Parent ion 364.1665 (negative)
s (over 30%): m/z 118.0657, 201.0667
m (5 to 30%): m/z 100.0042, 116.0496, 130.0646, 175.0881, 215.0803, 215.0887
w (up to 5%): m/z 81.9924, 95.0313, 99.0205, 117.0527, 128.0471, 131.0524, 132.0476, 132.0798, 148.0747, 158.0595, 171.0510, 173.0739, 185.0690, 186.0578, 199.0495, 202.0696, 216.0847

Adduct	[M-H]-
Neutral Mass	365.1739
Formula	C21H23N3O3
Fragments	201.0667 C11H9N2O2-, 175.0881 C10H11N2O-, 130.0646 C9H8N-, 118.0657 C8H8N-, 116.0496 C8H6N-
Rdbe	12
Smiles	O=C(NCC(=O)N1CC(CO)c2ccccc21)N1CCc2ccccc2C1
Name	N-{2-[3-(hydroxymethyl)-2,3-dihydro-1H-indol-1-yl]-2-oxoethyl}-1,2,3,4-tetrahydroisoquinoline-2-carboxamide
Instrument	Bruker timsTOF Pro 2
Collision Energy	40 eV
Ccs	188.3
